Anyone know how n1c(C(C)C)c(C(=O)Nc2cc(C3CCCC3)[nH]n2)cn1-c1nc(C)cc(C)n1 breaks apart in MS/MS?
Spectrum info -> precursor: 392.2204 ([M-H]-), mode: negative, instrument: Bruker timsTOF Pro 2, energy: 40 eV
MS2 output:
strong (>30%): 122.072 176.084 256.157
medium (5-30%): 146.073 215.130 241.109 269.141 392.221
Ion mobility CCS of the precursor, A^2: 216.3
